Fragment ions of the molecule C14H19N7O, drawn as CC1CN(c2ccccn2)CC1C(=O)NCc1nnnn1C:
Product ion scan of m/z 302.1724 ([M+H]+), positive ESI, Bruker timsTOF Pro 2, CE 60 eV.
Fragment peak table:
78.0344 100 C5H4N+
107.0606 72 C6H7N2+
119.0608 37 C7H7N2+
144.0814 35 C10H10N+
145.0768 52 C9H9N2+
156.0688 34 C10H8N2+
161.1078 46 C10H13N2+
171.0919 63 C11H11N2+
